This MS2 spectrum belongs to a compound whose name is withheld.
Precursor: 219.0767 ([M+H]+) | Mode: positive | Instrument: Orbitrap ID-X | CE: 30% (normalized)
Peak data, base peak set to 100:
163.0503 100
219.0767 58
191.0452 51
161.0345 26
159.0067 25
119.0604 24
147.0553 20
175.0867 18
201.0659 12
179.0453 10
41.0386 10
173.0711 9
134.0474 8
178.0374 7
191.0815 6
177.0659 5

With [M+H]+ as the ion type, we get M = 219.0767 - 1.0073 = 218.0694.
Tolerance 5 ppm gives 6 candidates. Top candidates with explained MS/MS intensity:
C11H10N2O3 +1.3 ppm, 92%
C9H12F2N2S +2.3 ppm, 31%
C8H11FN2O4 -4.0 ppm, 3%
Annotation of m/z 163.0503 as C8H7N2O2+ requires C11H10N2O3; C9H12F2N2S cannot supply it.
Best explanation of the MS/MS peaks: C11H10N2O3 (+1.3 ppm, RDBE 8).
Fragments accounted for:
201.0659 C11H9N2O2+, loss of water (H2O)
191.0452 C9H7N2O3+, loss of ethylene (C2H4)
179.0453 C8H7N2O3+, loss of C3H4
175.0867 C10H11N2O+, loss of carbon dioxide (CO2)
163.0503 C8H7N2O2+, loss of C3H4O
161.0345 C8H5N2O2+, loss of C3H6O
147.0553 C8H7N2O+, loss of C3H4O2
119.0604 C7H7N2+, loss of C4H4O3
41.0386 C3H5+, loss of C8H6N2O3
Bond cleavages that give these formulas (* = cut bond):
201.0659 *C(=O)c1ccc2[nH]c(=O)n(C3CC3)c2c1
191.0452 *C(*)n1c(=O)[nH]c2ccc(C(=O)O)cc21
179.0453 *n1c(=O)[nH]c2ccc(C(=O)O)cc21
175.0867 *c1ccc2[nH]c(=O)n(C3CC3)c2c1
Output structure O=C(O)c1ccc2[nH]c(=O)n(C3CC3)c2c1, formula C11H10N2O3.
